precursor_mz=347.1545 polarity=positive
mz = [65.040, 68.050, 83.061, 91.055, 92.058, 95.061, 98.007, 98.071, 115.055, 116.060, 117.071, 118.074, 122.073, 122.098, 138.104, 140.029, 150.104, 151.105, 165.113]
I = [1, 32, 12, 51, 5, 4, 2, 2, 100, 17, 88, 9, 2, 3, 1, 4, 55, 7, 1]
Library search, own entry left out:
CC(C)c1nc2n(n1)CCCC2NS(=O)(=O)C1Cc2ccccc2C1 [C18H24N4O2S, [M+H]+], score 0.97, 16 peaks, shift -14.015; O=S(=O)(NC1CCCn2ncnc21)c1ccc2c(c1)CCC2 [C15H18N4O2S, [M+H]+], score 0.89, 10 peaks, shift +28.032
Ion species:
[M+H]+
Formula:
C17H22N4O2S
Top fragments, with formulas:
150.104 C8H12N3+, 117.071 C9H9+, 115.055 C9H7+
Signature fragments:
91.055 = benzyl/tropylium
Tentative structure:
CCc1nc2n(n1)CCCC2NS(=O)(=O)C1Cc2ccccc2C1
Which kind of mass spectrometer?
Bruker timsTOF Pro 2
CE:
60 eV
Collision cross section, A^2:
178.0
